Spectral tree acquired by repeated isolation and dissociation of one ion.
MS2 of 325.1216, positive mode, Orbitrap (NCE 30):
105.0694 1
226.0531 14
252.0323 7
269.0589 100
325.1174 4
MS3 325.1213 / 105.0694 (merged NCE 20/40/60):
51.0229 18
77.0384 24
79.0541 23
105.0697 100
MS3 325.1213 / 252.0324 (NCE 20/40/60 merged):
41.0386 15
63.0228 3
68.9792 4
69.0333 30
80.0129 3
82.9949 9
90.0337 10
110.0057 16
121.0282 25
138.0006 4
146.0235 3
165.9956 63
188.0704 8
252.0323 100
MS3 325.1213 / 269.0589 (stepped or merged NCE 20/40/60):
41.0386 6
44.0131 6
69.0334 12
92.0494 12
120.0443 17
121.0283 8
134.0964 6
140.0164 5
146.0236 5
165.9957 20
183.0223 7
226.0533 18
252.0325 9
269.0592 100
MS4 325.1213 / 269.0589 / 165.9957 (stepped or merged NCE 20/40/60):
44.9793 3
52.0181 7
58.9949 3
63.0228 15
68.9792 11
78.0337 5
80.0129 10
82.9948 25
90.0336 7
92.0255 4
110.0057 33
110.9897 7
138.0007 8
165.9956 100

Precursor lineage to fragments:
C15H21N2O4S+, minus C4H11N gives C11H10NO4S+
C15H21N2O4S+, minus C4H8 gives C11H13N2O4S+, minus C4H9NO2 gives C7H4NO2S+
Anyone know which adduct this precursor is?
[M+H]+
Identify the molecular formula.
C15H20N2O4S
SMILES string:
CC1CS(=O)(=O)N(c2ccc(C(=O)NC(C)(C)C)cc2)C1=O
